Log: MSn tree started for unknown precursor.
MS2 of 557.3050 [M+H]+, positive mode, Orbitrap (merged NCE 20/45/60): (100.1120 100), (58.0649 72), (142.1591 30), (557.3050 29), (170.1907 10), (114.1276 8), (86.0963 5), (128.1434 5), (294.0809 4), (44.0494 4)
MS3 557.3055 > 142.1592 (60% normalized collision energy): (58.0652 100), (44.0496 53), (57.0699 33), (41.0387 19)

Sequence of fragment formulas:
C31H45N2O5S+ -(C22H25NO5S)-> C9H20N+
- Molecular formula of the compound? C31H44N2O5S
- Give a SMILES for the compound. CS(=O)(=O)Nc1ccc2oc(CCCC)c(C(=O)c3ccc(OCCCN(CCCC)CCCC)cc3)c2c1
- Chemical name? Dronedarone
